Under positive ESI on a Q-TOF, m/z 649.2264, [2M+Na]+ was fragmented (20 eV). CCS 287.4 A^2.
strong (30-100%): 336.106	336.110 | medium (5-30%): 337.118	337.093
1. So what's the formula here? C15H15N5O3
